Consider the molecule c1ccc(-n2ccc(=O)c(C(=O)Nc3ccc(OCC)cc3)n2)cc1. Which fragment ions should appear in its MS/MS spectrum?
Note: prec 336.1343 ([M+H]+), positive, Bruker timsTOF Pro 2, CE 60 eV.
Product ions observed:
strong (>30%): 89.039 116.050 142.053 171.056
medium (5-30%): 77.039 91.055 93.034 145.040
